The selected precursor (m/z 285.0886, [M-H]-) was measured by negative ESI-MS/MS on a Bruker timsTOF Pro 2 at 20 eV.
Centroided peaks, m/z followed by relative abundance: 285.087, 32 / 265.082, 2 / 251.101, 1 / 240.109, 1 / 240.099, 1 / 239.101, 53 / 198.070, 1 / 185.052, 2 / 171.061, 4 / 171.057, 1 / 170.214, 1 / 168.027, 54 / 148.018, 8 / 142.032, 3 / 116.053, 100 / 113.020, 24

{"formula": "C13H16F2N2OS", "name": "3-[(2,5-difluorophenyl)methyl]-1-(thian-4-yl)urea", "smiles": "C1(NC(=O)NCc2cc(F)ccc2F)CCSCC1"}
